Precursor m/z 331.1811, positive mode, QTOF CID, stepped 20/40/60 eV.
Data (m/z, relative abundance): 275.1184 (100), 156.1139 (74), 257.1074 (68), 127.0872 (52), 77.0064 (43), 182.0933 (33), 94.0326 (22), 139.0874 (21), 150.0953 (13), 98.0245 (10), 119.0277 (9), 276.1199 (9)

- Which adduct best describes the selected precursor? [M+H]+
- Annotate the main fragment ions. 275.1184 C10H19N4O3S+; 257.1074 C10H17N4O2S+; 156.1139 C7H14N3O+
- Neutral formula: C14H26N4O3S
- Count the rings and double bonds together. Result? 4
- Structure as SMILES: CC(C)c1noc(CCNC(=O)NCCS(=O)C(C)(C)C)n1
